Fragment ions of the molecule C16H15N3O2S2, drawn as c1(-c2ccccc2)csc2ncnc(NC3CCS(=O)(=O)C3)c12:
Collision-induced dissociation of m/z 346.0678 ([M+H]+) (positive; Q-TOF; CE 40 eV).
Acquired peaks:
119.016 : 29 <C4H7O2S+> | 211.033 : 61 <C12H7N2S+> | 227.064 : 93 | 228.060 : 362 <C12H10N3S+> |
252.060 : 129 <C14H10N3S+> | 254.076 : 999 <C14H12N3S+> | 256.074 : 46 | 346.069 : 290 <C16H16N3O2S2+>
CCS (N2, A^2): 174.8
